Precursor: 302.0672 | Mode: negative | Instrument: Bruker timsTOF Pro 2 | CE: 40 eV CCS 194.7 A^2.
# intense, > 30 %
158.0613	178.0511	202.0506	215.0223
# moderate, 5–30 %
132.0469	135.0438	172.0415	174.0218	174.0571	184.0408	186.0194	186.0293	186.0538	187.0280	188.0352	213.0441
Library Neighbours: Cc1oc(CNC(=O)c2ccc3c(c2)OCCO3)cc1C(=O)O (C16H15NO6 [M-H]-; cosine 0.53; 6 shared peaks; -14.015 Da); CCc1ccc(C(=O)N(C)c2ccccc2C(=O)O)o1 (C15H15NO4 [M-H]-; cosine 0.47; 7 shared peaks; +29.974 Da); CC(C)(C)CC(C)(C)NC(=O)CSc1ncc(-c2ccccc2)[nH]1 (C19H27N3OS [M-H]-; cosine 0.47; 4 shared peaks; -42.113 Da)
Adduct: [M-H]-
Candidate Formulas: C15H13NO6 (+0.6 ppm), C12H14FNO7 (-3.1 ppm), C10H14ClN5O4 (+3.4 ppm), C9H14N5O5P (+4.0 ppm), C16H14FNO2S (+5.1 ppm); 49 CHNOPSFCl formulas within 10 ppm
Formula: C15H13NO6
Precursor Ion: C15H12NO6-
Fragments: 202.0506 C11H8NO3-; 184.0408 C11H6NO2-; 178.0511 C9H8NO3-; 174.0571 C10H8NO2-; 158.0613 C10H8NO-
Rdbe: 10
Smiles: O=C(NCc1ccc(C(=O)O)o1)c1ccc2c(c1)OCCO2
